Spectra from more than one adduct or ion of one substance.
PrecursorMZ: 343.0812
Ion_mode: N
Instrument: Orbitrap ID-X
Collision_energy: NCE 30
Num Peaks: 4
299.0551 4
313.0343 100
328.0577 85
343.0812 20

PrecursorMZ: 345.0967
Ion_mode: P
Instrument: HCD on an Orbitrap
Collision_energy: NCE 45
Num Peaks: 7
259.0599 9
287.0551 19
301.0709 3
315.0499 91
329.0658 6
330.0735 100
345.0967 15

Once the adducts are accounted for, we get 344.0885 from 343.0812 as [M-H]-; 344.0894 from 345.0967 as [M+H]+.
What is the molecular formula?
C18H16O7
For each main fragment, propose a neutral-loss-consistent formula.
from the [M-H]- precursor, 328.0577 C17H12O7-, 313.0343 C16H9O7-, 299.0551 C16H11O6-
Which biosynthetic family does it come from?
Shikimates and Phenylpropanoids / Flavonoids
Proposed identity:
Ayanin
Proposed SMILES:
COc1cc(O)c2c(=O)c(OC)c(-c3ccc(OC)c(O)c3)oc2c1
Reported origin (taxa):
Melicope semecarpifolia, Kaempferia parviflora, Heliotropium chenopodiaceum and 4 more
